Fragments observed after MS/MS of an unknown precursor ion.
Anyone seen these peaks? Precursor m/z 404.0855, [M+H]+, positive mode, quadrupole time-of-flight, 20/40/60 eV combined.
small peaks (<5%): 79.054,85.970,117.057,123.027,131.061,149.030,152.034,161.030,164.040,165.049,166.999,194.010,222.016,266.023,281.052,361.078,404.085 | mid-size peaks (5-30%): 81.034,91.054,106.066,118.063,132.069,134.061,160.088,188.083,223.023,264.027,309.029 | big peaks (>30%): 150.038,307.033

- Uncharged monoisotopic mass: 403.0773
- Predicted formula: C17H17N5O3S2
- Top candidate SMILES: Cc1ccc(Nc2nnc(SCC(=O)NC(=O)NCc3ccco3)s2)cc1
